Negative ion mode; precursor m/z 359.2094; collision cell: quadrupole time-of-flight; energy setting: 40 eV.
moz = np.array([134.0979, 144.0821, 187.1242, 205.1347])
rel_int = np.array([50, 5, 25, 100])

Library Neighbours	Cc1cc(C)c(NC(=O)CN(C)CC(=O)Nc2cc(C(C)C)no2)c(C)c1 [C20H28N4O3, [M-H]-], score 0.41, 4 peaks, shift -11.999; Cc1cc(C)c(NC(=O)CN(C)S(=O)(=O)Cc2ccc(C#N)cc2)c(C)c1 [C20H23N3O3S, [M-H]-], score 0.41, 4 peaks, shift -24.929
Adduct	[M-H]-
Neutral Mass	360.2161
Formula	C19H28N4O3
Smiles	Cc1cc(C)c(NC(=O)CN(C)C(=O)NC2CCCCNC2=O)c(C)c1
